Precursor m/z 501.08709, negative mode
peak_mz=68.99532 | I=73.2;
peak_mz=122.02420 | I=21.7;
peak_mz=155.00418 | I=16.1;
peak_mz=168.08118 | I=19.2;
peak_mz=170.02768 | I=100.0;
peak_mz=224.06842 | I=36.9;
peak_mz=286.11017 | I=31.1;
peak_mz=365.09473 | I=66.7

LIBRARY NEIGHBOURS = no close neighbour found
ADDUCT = [M+Cl]-
FORMULA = C22H21F3N2O4S
FRAGMENTS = 170.02768 C7H8NO2S-, 168.08118 C12H10N-, 68.99532 CF3-
RDBE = 12
SMILES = Cc1c(C(=O)Nc2ccc(S(C)(=O)=O)cc2)cn(CCO)c1-c1ccccc1C(F)(F)F
NAME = Esaxerenone
INSTRUMENT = Orbitrap ID-X
COLLISION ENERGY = 60% (normalized)
